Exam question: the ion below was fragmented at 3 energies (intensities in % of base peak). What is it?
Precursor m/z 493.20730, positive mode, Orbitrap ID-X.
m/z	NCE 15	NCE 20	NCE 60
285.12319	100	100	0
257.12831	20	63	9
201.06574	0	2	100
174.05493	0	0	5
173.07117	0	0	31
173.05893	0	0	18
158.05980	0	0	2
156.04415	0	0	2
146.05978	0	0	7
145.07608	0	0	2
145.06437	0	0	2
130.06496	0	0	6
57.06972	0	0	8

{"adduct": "[M+H]+", "fragments": "257.12831 C15H17N2O2+, 201.06574 C11H9N2O2+, 173.07117 C10H9N2O+", "formula": "C26H28N4O6", "name": "6-(4-BUTOXYPHENYL)-2-{[3-(3,4,5-TRIMETHOXYPHENYL)-1,2,4-OXADIAZOL-5-YL]METHYL}-2,3-DIHYDROPYRIDAZIN-3-ONE", "smiles": "CCCCOc1ccc(-c2ccc(=O)n(Cc3nc(-c4cc(OC)c(OC)c(OC)c4)no3)n2)cc1"}
